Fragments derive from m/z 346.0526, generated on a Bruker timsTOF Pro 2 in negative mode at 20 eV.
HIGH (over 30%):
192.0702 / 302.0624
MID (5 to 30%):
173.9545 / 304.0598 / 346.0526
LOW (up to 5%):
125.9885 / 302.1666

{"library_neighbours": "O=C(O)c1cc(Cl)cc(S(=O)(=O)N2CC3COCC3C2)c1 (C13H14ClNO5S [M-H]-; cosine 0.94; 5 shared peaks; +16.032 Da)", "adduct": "[M-H]-", "candidate_formulas": "C11H13N3O10 (-0.6 ppm), C14H18ClNO5S (+1.3 ppm), C15H16F3NOS2 (-7.7 ppm); 103 CHNOPSFCl formulas within 10 ppm", "formula": "C14H18ClNO5S", "neutral_losses": "CO2 (carbon dioxide) to 302.0624", "rdbe": "6", "smiles": "c1c(C(=O)O)cc(Cl)cc1S(=O)(=O)N1CCC(C)OC(C)C1"}
